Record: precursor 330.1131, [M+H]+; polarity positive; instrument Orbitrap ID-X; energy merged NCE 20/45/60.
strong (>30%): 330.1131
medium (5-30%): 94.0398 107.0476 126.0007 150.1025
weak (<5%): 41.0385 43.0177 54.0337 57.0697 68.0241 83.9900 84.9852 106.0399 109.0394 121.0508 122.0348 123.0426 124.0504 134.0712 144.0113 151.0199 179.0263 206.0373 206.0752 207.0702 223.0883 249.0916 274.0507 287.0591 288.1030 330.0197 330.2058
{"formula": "C14H15N7OS", "smiles": "C(C)(C)Cc1cc(-c2nnc3sc(-c4cc(C)on4)nn23)n[nH]1"}
